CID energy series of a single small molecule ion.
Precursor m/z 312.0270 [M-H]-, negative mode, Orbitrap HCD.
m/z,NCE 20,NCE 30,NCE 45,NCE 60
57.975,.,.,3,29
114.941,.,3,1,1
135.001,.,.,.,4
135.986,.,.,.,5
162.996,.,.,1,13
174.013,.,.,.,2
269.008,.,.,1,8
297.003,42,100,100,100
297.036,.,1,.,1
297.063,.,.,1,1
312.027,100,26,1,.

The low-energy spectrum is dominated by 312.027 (C15H10N3OS2-), the high-energy spectrum by 297.003 (C14H7N3OS2-).
Question: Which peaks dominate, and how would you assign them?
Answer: 297.003 C14H7N3OS2-, 162.996 C7H3N2OS-
Question: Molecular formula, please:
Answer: C15H11N3OS2
Question: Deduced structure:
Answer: COc1ccc2nc(Nc3nc4ccccc4s3)sc2c1
